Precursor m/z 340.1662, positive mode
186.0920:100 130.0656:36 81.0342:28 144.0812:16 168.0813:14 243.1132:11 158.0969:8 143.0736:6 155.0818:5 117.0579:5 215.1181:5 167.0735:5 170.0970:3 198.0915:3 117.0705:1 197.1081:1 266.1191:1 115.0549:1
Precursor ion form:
[M+H]+
Q: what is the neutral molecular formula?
C19H21N3O3
Diagnostic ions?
130.0656 = indolylmethyl (quinolinium)
Functional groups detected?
amide, benzene ring, indole, furan
Molecular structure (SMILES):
O=C(CCCc1c[nH]c2ccccc12)NCC(=O)NCc1ccco1
Which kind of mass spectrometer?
Bruker timsTOF Pro 2
Which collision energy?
stepped 20/40/60 eV
CCS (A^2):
251.4
